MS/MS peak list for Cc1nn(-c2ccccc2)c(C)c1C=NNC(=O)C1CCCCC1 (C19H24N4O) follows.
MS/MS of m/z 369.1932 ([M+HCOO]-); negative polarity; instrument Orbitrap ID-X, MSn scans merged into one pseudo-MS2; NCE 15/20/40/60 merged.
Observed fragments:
low abundance (up to 5%)	196.0880 [C12H10N3-]
less abundant (5 to 30%)	41.9984 [CNO-]; 81.0347 [C5H5O-]; 83.0502 [C5H7O-]; 106.0664 [C7H8N-]; 126.0924 [C7H12NO-]; 157.0658; 323.1764
abundant (over 30%)	44.9976; 221.0276; 323.1860
